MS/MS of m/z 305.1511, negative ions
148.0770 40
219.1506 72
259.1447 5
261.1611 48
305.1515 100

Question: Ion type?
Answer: [M-H]-
Question: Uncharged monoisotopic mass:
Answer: 306.1580
Question: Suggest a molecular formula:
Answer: C16H22N2O4
Question: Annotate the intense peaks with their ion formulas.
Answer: 261.1611 C15H21N2O2-; 259.1447 C15H19N2O2-; 219.1506 C13H19N2O-; 148.0770 C9H10NO-
Question: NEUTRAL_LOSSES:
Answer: CO2 (carbon dioxide) to 261.1611; CH2O2 (formic acid (or H2O + CO)) to 259.1447
Question: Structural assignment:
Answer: CCCCC(NC(=O)c1cc(NC(C)=O)ccc1C)C(=O)O
Question: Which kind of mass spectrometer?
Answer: Bruker timsTOF Pro 2
Question: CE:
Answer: 20 eV
Question: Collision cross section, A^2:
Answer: 183.4
